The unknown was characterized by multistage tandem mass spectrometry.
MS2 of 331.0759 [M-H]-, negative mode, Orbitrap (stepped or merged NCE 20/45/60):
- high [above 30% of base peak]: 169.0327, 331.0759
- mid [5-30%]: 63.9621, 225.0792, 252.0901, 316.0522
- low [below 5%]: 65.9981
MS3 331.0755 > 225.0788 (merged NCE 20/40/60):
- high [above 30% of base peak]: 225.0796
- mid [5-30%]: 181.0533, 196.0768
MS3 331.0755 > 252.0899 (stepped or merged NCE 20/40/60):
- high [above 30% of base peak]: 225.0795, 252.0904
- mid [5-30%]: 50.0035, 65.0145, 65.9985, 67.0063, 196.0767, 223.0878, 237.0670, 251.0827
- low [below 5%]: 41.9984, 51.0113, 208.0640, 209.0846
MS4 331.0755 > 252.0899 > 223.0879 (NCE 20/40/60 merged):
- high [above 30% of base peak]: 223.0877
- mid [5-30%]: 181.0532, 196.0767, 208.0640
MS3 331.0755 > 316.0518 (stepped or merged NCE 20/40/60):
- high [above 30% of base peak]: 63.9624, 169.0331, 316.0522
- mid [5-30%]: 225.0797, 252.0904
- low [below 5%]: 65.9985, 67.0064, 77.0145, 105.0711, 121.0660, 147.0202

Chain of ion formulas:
C16H15N2O4S- -(CH3)-> C15H12N2O4S-
{"formula": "C16H16N2O4S", "smiles": "CCc1ccc(S(=O)(=O)Nc2ccc3c(c2)oc(=O)n3C)cc1", "name": "4-ETHYL-N-(3-METHYL-2-OXO-2,3-DIHYDRO-1,3-BENZOXAZOL-6-YL)BENZENE-1-SULFONAMIDE"}
